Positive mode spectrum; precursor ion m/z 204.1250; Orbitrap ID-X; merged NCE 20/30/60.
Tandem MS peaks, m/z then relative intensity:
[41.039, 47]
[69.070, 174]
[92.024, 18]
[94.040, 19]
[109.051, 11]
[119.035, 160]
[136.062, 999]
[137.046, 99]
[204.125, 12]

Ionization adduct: [M+H]+. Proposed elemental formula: C10H13N5. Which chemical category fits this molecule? Purines and purine derivatives. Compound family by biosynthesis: Alkaloids > Pseudoalkaloids > Purine alkaloids. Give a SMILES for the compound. CC(C)=CCn1cnc(N)c2ncnc1-2. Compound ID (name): Triacanthine. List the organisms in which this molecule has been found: Sphaerophysa salsula, Gleditsia triacanthos, Bridelia balansae.
